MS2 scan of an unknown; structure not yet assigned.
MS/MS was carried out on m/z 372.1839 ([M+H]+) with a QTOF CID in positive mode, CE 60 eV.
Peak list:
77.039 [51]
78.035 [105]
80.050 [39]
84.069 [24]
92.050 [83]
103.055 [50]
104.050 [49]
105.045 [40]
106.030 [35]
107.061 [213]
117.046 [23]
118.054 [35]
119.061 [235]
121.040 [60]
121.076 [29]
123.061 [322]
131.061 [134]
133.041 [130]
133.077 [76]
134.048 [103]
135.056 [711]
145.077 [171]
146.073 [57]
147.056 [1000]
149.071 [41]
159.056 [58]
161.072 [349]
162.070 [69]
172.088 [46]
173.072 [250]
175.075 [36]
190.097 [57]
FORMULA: C19H22FN5O2
SMILES: Cc1ccc(CNC(=O)N2CCN(c3ncccc3C(N)=O)CC2)cc1F
